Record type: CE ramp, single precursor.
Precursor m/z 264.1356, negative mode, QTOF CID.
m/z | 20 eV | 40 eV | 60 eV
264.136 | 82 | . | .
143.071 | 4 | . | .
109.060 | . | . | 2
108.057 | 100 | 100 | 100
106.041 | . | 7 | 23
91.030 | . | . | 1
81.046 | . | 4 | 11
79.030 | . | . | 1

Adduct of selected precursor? [M-H]-. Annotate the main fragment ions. 108.057 C5H6N3-; 106.041 C5H4N3-; 81.046 C4H5N2-. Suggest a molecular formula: C13H19N3O3. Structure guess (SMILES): Cc1cnc(NCC(C(=O)O)C2CCOCC2)nc1. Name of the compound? 3-[(5-methylpyrimidin-2-yl)amino]-2-(oxan-4-yl)propanoic acid.
